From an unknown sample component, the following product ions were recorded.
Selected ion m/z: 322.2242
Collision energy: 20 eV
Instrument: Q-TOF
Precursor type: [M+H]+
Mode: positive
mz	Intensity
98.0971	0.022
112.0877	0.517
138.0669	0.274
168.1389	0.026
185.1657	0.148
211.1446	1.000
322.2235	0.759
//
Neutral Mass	321.2165
Precursor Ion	C16H28N5O2+
Formula	C16H27N5O2
Groups	tertiary amine; urea; piperidine; pyrazole
Smiles	Cc1cc(NC(=O)NC2CCN(CC3CCOC3)CC2)n(C)n1
